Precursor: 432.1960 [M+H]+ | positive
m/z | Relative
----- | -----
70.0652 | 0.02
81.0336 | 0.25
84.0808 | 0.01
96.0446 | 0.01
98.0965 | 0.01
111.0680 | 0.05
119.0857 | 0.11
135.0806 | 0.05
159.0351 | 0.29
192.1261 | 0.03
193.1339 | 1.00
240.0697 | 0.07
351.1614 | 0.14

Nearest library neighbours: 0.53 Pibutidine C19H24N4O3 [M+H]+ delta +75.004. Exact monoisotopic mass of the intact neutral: 431.1879. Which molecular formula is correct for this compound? C22H29N3O4S. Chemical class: Ethers. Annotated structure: O=C(C[S+]([O-])Cc1ccco1)NCC=CCOc1cc(CN2CCCCC2)ccn1. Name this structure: lafutidine. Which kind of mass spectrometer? Orbitrap ID-X. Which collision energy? 30% (normalized).
